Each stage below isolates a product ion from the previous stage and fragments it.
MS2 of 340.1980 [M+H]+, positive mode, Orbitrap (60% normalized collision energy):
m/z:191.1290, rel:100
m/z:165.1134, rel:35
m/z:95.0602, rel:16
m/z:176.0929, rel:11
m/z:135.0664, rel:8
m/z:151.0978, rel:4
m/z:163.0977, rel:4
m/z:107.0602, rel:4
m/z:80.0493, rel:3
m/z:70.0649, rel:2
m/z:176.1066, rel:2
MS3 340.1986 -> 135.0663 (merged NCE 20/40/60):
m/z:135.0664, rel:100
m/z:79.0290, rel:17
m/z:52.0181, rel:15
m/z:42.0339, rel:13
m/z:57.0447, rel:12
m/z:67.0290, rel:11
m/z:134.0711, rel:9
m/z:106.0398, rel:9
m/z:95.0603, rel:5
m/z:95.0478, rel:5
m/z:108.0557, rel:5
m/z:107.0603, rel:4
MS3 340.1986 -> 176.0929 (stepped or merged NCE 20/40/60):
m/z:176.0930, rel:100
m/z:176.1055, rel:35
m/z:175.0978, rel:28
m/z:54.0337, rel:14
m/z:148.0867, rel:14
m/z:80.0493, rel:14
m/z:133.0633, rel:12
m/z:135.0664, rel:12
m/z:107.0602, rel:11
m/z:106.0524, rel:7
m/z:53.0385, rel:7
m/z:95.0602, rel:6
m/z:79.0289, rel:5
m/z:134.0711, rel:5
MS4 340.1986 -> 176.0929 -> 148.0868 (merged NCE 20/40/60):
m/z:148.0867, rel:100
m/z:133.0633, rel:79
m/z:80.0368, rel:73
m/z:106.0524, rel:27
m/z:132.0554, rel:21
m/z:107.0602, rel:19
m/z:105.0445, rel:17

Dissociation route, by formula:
C16H22N9+ -(C10H15N5)-> C6H7N4+
C16H22N9+ -(C8H12N4)-> C8H10N5+ -(N2)-> C8H10N3+
1. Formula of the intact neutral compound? C16H21N9
2. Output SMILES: Cc1nnc2ccc(N3CCN(c4cc(N(C)C)ncn4)CC3)nn12
